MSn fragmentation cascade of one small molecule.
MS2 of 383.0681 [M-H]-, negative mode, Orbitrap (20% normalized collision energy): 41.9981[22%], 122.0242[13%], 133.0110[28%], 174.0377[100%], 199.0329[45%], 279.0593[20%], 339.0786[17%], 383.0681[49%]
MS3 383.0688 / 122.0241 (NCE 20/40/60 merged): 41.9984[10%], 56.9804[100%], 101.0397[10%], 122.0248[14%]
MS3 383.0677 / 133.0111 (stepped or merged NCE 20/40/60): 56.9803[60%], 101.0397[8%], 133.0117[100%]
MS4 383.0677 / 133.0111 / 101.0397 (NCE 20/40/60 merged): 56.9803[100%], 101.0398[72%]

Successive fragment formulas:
C17H14F3N2O3S-, minus C11H10F3NOS gives C6H4NO2-
C17H14F3N2O3S-, minus C12H11FN2OS gives C5H3F2O2-
formula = C17H15F3N2O3S
smiles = Cc1nc(-c2ccccc2)c(C(=O)N2CC(C(=O)O)C(C(F)(F)F)C2)s1
